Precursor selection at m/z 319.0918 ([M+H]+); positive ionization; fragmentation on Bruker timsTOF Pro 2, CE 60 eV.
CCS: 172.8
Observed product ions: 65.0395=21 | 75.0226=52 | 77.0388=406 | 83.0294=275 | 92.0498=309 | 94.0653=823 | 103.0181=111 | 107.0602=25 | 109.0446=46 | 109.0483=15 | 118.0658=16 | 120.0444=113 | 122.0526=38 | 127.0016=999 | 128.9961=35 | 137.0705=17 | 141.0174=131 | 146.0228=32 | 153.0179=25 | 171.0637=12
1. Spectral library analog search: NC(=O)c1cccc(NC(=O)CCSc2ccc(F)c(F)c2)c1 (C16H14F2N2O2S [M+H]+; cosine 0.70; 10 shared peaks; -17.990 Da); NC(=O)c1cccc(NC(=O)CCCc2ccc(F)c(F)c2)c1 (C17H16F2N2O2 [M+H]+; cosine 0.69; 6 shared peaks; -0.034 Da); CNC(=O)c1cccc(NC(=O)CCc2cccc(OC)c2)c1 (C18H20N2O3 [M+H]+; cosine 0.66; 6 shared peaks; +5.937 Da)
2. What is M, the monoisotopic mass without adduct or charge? 318.0838
3. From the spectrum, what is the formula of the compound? C16H15FN2O2S
4. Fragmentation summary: 127.0016 C6H4FS+; 94.0653 C6H8N+; 77.0388 C6H5+
5. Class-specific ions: 109.0446 = fluorobenzyl; 77.0388 = phenyl
6. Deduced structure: c1cc(SCCC(=O)Nc2cccc(C(N)=O)c2)ccc1F
7. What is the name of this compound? 3-{3-[(4-fluorophenyl)sulfanyl]propanamido}benzamide
